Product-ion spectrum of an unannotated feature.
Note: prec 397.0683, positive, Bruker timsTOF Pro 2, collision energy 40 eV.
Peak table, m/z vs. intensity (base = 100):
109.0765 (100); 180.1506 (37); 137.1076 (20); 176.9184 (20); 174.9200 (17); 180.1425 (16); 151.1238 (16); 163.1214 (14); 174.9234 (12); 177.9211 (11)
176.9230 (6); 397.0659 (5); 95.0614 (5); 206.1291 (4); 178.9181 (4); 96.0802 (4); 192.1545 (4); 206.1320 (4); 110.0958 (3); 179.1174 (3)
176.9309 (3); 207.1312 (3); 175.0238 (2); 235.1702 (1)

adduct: [M+H]+
neutral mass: 396.0619
precursor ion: C16H22BrN4OS+
fragments: 174.9200 C5H4BrS+; 137.1076 C8H13N2+; 109.0765 C6H9N2+
formula: C16H21BrN4OS
rdbe: 8
groups: urea; thiophene; pyrazole; aryl bromide
smiles: c1cc(Br)sc1CNC(=O)N1Cc2cnn(C)c2CC(C)(C)C1
